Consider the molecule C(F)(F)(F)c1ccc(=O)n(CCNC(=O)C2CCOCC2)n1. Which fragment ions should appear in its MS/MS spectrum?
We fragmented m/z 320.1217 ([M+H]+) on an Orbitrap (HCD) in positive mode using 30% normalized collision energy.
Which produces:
**Big peaks, over 30%** 85.065 156.102 191.043 208.069
**Mid-size peaks, 5 to 30%** 43.018 57.070 67.054 113.060 320.122
